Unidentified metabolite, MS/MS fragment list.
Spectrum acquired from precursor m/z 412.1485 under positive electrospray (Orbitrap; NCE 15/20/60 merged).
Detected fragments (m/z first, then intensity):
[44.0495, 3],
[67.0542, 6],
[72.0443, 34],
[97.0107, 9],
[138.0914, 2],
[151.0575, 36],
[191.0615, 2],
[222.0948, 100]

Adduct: [M+H]+
Formula: C22H22FN3O2S
Smiles: O=C(NCCOc1ccc(-c2ccc(F)cc2)nn1)C1(c2cccs2)CCCC1
